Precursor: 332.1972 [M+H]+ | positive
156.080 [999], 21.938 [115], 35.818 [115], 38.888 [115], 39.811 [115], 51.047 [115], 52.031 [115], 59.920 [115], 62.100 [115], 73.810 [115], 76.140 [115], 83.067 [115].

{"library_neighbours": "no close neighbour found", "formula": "C18H25N3O3", "precursor_ion": "C18H26N3O3+", "smiles": "COCCC1(C)CN(C(=O)c2cccc(C(=O)N3CCCC3)n2)C1", "name": "2-[3-(2-methoxyethyl)-3-methylazetidine-1-carbonyl]-6-(pyrrolidine-1-carbonyl)pyridine", "instrument": "Bruker timsTOF Pro 2", "collision_energy": "20/40/60 eV combined", "ccs": "257.8"}
